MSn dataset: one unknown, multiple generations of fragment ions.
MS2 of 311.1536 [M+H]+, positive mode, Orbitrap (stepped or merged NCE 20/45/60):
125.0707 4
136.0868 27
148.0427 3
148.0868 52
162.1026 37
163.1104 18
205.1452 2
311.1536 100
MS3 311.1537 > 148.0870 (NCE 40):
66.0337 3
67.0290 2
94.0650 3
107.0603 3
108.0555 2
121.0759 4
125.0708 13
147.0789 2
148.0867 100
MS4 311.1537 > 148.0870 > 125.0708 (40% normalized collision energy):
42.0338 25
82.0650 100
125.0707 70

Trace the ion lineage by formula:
C14H23N4O2S+ -(C6H13NO2S)-> C8H10N3+
1. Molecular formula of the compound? C14H22N4O2S
2. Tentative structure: Cc1cc(C)nc(N2CC(CN(C)S(=O)(=O)C3CC3)C2)n1
